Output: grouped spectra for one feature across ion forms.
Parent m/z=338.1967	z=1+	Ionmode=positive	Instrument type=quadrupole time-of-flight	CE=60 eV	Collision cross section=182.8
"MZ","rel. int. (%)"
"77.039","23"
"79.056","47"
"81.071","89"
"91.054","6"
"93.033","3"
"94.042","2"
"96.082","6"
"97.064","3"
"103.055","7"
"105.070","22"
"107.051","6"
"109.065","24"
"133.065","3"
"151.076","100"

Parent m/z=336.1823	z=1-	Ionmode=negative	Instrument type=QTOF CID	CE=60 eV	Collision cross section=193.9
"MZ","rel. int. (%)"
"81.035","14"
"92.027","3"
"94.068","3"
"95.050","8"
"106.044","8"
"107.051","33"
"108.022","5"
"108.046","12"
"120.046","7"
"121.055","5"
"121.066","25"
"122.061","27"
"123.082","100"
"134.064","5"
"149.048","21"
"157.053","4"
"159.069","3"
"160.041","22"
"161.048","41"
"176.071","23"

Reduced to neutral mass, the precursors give 337.1894 from 338.1967 as [M+H]+; 337.1896 from 336.1823 as [M-H]-.
Question: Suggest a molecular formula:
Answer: C18H27NO5
Question: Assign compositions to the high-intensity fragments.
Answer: from the [M+H]+ precursor, 151.076 C9H11O2+, 109.065 C7H9O+, 81.071 C6H9+, 79.056 C6H7+, 77.039 C6H5+
Question: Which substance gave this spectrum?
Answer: 3-ethoxy-2,2-dimethyl-1-[2-methyl-5-(propan-2-yl)furan-3-amido]cyclobutane-1-carboxylic acid
Question: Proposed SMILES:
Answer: CCOC1CC(NC(=O)c2cc(C(C)C)oc2C)(C(=O)O)C1(C)C
